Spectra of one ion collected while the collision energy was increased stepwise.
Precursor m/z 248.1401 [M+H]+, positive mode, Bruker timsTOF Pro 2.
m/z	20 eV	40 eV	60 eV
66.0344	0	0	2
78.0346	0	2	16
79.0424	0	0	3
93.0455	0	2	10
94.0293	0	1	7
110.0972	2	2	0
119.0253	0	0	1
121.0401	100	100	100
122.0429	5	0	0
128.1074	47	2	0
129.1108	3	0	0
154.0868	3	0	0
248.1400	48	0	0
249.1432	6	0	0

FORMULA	C13H17N3O2
SMILES	O=C(Nc1cccnc1)N1CCC2OCCC2C1
